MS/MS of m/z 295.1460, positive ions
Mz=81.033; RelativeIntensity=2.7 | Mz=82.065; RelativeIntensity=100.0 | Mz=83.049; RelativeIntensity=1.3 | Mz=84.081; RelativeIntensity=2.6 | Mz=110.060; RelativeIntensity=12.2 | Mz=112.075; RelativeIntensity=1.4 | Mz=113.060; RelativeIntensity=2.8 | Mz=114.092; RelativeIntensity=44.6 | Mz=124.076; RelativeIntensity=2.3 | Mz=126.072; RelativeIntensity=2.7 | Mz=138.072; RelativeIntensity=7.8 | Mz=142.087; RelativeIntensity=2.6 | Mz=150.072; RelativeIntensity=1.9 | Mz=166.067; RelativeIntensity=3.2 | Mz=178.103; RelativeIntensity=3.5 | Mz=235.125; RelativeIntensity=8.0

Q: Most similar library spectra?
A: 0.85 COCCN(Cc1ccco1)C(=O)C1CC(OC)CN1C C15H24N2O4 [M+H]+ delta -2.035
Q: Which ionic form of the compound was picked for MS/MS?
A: [M+H]+
Q: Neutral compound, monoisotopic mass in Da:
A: 294.1380
Q: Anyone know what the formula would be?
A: C15H19FN2O3
Q: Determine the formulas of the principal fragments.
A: 114.092 C6H12NO+; 110.060 C6H8NO+; 82.065 C5H8N+
Q: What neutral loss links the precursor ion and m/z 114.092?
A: C9H8FNO2
Q: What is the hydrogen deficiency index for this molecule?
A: 7
Q: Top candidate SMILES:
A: C1CCC1(NCC(=O)Nc1ccc(C)c(F)c1)C(=O)OC
Q: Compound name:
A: methyl 1-({[(3-fluoro-4-methylphenyl)carbamoyl]methyl}amino)cyclobutane-1-carboxylate
Q: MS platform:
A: Bruker timsTOF Pro 2
Q: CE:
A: 40 eV
Q: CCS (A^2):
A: 169.4
